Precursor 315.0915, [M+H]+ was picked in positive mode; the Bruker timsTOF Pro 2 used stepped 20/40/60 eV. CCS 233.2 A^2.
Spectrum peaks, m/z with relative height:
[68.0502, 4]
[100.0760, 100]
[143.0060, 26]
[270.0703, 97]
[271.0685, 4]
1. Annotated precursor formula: C14H17ClFN2O3+
2. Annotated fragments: 270.0703 C13H14ClFNO2+, 143.0060 C7H5ClF+, 100.0760 C5H10NO+, 68.0502 C4H6N+
3. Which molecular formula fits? C14H16ClFN2O3
4. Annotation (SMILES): COC1CC(C(N)=O)N(C(=O)Cc2c(F)cccc2Cl)C1
